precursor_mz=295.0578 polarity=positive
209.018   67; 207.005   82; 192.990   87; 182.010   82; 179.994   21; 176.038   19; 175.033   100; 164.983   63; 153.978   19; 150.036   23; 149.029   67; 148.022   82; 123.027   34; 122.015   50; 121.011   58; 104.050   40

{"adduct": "[M+H]+", "formula": "C13H14N2O2S2", "smiles": "COC(=O)CCSc1ncnc2sc3c(c12)CCC3", "instrument": "Bruker timsTOF Pro 2", "collision_energy": "60 eV", "ccs": "166.1"}
